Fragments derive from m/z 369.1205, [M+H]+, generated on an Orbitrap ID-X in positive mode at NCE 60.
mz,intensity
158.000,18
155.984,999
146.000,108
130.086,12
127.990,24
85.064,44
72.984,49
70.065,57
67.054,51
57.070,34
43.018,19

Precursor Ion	C17H22ClN2O5+
Diagnostic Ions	70.065 = pyrrolinium (proline/pyrrolidine immonium), 57.070 = butyl cation
Formula	C17H21ClN2O5
Rdbe	8
Smiles	COC(=O)C1CCCN1C(=O)c1cnc(OC2CCOCC2)c(Cl)c1
